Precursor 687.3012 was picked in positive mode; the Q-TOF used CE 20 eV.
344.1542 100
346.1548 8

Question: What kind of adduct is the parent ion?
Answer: [2M+H]+
Question: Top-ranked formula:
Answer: C17H21N5OS
Question: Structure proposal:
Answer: O=C(NCc1nnc2n1CCCC2)NC1CCSc2ccccc21
